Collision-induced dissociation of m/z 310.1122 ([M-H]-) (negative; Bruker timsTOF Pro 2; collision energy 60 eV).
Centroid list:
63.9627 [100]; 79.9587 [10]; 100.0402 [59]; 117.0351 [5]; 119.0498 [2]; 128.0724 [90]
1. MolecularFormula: C15H21NO4S
2. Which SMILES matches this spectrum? CCc1ccc(CS(=O)(=O)N(CC(=O)O)C2CCC2)cc1
